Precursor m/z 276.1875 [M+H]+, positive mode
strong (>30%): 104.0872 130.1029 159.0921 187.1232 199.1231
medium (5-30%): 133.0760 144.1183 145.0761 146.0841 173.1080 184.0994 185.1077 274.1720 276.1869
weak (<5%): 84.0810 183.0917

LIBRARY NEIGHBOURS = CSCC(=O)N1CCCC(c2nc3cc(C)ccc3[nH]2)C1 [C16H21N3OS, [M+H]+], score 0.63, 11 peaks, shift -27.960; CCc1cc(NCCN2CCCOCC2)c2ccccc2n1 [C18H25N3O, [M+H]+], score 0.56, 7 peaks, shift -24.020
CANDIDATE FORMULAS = C16H22FN3 (+1.6 ppm), C13H23F2N3O (-2.5 ppm), C15H27ClFN (-5.0 ppm); 6 CHNOPSFCl formulas within 10 ppm
FORMULA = C16H22FN3
PRECURSOR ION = C16H23FN3+
FRAGMENTS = 199.1231 C13H15N2+; 187.1232 C12H15N2+; 159.0921 C10H11N2+; 130.1029 C7H13FN+; 104.0872 C5H11FN+
GROUPS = tertiary amine; benzene ring; piperidine; imidazole
NAME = 2-[1-(3-fluoropropyl)piperidin-3-yl]-5-methyl-1H-1,3-benzodiazole
SMILES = FCCCN1CCCC(c2nc3cc(C)ccc3[nH]2)C1
INSTRUMENT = Bruker timsTOF Pro 2
COLLISION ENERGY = 40 eV
CCS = 163.8
